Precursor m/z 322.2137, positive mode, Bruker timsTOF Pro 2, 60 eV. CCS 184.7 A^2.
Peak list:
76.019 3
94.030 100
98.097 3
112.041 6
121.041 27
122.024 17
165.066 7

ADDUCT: [M+H]+
NEUTRAL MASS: 321.2052
FORMULA: C17H27N3O3
FRAGMENTS: 165.066 C8H9N2O2+; 122.024 C6H4NO2+; 121.041 C6H5N2O+; 98.097 C6H12N+; 94.030 C5H4NO+
SMILES: CC(C)Oc1ccc(C(=O)N2CC(C)N(CCO)C(C)C2)nc1
